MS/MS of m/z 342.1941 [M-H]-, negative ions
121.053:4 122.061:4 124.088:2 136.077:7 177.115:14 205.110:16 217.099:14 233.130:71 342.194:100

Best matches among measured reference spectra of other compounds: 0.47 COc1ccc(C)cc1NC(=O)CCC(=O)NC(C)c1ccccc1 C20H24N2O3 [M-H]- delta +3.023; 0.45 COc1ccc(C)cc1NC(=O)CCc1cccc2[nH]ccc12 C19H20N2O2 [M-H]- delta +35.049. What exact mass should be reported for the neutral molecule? 343.2008. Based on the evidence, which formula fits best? C18H25N5O2. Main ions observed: 233.130 C13H17N2O2-, 217.099 C12H13N2O2-, 205.110 C10H13N4O-, 177.115 C9H13N4-, 136.077 C8H10NO-, 122.061 C7H8NO-, 121.053 C5H5N4-. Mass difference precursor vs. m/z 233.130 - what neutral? C5H7N3. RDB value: 9. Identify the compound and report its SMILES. CCc1nc(CN2CCCC2C(=O)Nc2cc(C)ccc2OC)n[nH]1. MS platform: Bruker timsTOF Pro 2. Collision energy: 20 eV. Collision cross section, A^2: 188.1.
